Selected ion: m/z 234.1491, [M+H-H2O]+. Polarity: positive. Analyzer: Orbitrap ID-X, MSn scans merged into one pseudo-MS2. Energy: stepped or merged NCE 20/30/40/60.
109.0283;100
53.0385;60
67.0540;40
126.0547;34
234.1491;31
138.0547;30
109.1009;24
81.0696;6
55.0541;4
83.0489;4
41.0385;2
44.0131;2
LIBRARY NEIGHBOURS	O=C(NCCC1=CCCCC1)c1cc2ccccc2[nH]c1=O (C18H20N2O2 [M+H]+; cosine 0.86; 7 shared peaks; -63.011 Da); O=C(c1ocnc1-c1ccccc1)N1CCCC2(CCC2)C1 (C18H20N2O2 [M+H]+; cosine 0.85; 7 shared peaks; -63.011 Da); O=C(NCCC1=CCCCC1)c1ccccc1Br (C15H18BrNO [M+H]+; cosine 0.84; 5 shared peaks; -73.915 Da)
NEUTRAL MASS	251.1521
CANDIDATE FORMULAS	C14H21NO3 (+1.0 ppm), C12H23F2NS (+1.8 ppm), C9H22ClN5O (+4.4 ppm); 5 CHNOPSFCl formulas within 5 ppm
FORMULA	C14H21NO3
FRAGMENTS	138.0547 C7H8NO2+; 126.0547 C6H8NO2+; 109.0283 C6H5O2+; 67.0540 C5H7+; 53.0385 C4H5+
GROUPS	amide; alcohol; furan
NAME	N-[(1-hydroxycycloheptyl)methyl]-5-methylfuran-2-carboxamide
SMILES	Cc1ccc(C(=O)NCC2(O)CCCCCC2)o1
